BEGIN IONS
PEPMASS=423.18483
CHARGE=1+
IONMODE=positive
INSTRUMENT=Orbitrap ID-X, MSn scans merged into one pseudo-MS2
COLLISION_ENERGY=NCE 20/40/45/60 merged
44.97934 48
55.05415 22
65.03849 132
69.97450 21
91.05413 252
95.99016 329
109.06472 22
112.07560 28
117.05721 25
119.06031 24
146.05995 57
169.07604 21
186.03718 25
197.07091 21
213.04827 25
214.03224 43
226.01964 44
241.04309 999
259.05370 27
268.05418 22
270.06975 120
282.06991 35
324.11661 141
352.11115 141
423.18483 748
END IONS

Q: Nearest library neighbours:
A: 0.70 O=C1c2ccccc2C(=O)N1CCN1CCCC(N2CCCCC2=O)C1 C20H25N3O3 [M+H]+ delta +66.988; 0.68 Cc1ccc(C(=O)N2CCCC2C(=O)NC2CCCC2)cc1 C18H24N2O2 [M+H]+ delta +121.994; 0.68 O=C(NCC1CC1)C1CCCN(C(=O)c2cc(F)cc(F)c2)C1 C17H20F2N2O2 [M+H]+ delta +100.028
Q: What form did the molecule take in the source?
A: [M+H]+
Q: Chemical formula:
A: C23H26N4O2S
Q: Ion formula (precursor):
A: C23H27N4O2S+
Q: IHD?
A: 13
Q: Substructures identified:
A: amide; benzene ring; piperidine; thiophene; pyrimidine
Q: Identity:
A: N-(CYCLOPROPYLMETHYL)-1-[3-(4-METHYLPHENYL)-4-OXO-3H,4H-THIENO[3,2-D]PYRIMIDIN-2-YL]PIPERIDINE-4-CARBOXAMIDE
Q: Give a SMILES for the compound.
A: Cc1ccc(-n2c(N3CCC(C(=O)NCC4CC4)CC3)nc3ccsc3c2=O)cc1
